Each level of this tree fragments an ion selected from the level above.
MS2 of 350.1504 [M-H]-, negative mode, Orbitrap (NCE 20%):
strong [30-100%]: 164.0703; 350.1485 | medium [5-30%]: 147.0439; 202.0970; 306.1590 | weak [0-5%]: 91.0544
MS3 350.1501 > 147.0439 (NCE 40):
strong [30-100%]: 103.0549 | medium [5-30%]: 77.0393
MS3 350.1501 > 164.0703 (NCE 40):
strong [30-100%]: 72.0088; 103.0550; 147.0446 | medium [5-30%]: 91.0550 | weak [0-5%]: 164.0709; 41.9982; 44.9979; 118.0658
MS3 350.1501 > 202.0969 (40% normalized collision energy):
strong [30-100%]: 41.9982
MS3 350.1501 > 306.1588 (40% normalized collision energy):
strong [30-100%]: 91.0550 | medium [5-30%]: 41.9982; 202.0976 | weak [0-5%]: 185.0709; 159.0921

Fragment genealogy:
C20H20N3O3- -(CO2)-> C19H20N3O-
formula	C20H21N3O3
smiles	Cn1cnc2cc(CCC(=O)NC(Cc3ccccc3)C(=O)O)ccc21
